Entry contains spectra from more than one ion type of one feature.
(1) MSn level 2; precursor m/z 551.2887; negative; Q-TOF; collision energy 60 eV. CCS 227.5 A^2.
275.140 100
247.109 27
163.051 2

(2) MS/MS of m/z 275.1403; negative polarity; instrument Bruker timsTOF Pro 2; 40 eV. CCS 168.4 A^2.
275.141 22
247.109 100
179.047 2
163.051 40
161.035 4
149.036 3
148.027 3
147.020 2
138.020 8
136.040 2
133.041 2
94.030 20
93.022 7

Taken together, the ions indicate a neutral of 276.1480 from 551.2887 as [2M-H]-; 276.1476 from 275.1403 as [M-H]-.
{"formula": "C15H20N2O3", "fragments": "from the [M-H]- precursor, 247.109 C13H15N2O3-, 163.051 C8H7N2O2-, 161.035 C8H5N2O2-, 94.030 C5H4NO-, 93.022 C5H3NO-", "smiles": "O=C(c1cncc(O)c1)N1CCOCC(C2CCC2)C1", "name": "5-(6-cyclobutyl-1,4-oxazepane-4-carbonyl)pyridin-3-ol"}
